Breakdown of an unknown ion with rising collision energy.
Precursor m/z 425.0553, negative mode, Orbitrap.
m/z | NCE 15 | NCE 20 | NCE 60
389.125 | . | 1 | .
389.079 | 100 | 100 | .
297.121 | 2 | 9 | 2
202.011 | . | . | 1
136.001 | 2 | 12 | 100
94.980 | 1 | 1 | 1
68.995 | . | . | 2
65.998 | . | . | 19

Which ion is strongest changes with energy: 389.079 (C16H16F3N2O4S-) at the low end, 136.001 (C4HF3NO-) at the high end.
adduct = [M+Cl]-
fragments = 389.079 C16H16F3N2O4S-, 136.001 C4HF3NO-, 65.998 C3NO-
formula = C16H17F3N2O4S
smiles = O=S(=O)(NCCC1=CCCCC1)c1ccc(-c2cc(C(F)(F)F)on2)o1
name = N-[2-(CYCLOHEX-1-EN-1-YL)ETHYL]-5-[5-(TRIFLUOROMETHYL)-1,2-OXAZOL-3-YL]FURAN-2-SULFONAMIDE
